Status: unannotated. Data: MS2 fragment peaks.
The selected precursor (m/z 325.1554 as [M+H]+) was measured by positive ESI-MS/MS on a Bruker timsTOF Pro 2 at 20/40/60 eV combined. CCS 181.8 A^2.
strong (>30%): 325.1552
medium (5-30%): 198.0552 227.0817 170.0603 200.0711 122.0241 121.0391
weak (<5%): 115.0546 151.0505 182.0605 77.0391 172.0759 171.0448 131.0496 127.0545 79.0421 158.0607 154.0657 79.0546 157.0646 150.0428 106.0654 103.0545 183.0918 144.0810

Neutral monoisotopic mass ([M+H]+): 325.1554 - 1.0073 = 324.1481 Da
Within 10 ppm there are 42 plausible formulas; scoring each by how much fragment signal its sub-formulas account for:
C10H22FN6O3P +1.9 ppm, 86%
C19H20N2O3 +2.3 ppm, 96%
C9H18F2N8O3 +3.5 ppm, 79%
C14H21ClN6O +4.9 ppm, 84%
Best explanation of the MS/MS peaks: C19H20N2O3 (+2.3 ppm, RDBE 11).
Peak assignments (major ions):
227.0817 C13H11N2O2+, loss of C6H10O
200.0711 C12H10NO2+, loss of C7H11NO
198.0552 C12H8NO2+, loss of C7H13NO
182.0605 C12H8NO+, loss of C7H13NO2
170.0603 C11H8NO+, loss of C8H13NO2
151.0505 C7H7N2O2+, loss of C12H14O
122.0241 C6H4NO2+, loss of C13H17NO
121.0391 C6H5N2O+, loss of C13H16O2
The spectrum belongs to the C19H20N2O3 compound O=C(c1cnccc1Oc1ccccc1)N1CC(C2CCOC2)C1.
Stereo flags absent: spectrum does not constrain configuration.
